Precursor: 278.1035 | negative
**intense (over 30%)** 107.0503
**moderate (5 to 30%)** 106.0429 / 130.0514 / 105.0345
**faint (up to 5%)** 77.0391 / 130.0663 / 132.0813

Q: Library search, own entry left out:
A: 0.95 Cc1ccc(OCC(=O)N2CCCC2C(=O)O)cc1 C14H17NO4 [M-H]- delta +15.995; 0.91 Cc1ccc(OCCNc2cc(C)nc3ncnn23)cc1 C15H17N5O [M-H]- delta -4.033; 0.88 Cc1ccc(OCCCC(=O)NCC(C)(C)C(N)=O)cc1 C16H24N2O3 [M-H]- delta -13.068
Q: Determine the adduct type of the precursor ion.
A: [M-H]-
Q: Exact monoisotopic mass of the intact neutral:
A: 279.1107
Q: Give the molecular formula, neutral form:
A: C14H17NO5
Q: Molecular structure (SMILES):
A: C(=O)(O)C1CN(C(=O)COc2ccc(C)cc2)CCO1
Q: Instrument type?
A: Bruker timsTOF Pro 2
Q: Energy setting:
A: 60 eV
Q: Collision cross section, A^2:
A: 166.9
